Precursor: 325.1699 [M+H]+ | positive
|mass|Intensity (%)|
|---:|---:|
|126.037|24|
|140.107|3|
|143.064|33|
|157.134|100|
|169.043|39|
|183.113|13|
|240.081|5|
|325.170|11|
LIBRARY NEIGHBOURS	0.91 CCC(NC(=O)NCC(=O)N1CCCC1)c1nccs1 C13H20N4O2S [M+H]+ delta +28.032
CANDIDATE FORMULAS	C15H24N4O2S (+1.9 ppm), C12H22F6N2O (-3.1 ppm), C13H29N2O3PS (-3.2 ppm); 32 CHNOPSFCl formulas within 10 ppm
FORMULA	C15H24N4O2S
GROUPS	amide, urea, thiazole
SMILES	Cc1nc(CNC(=O)NCCC(=O)NC2CCCC2)sc1C
NAME	N-cyclopentyl-3-({[(4,5-dimethyl-1,3-thiazol-2-yl)methyl]carbamoyl}amino)propanamide
INSTRUMENT	Bruker timsTOF Pro 2
COLLISION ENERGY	20 eV
CCS	181.8
